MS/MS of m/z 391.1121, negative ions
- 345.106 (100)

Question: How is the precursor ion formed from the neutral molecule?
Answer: [M+HCOO]-
Question: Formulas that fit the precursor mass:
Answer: C14H28Cl2O3S (+0.8 ppm), C11H23ClN2O8 (-1.1 ppm), C13H22N4O3S2 (+1.6 ppm), C18H16F2N2O3 (+2.9 ppm); 45 CHNOPSFCl formulas within 5 ppm
Question: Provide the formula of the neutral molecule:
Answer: C13H22N4O3S2
Question: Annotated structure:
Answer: CSCC(C)(O)CNc1ccc(S(=O)(=O)NCC2CC2)nn1
Question: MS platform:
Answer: Orbitrap ID-X
Question: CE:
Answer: NCE 15%
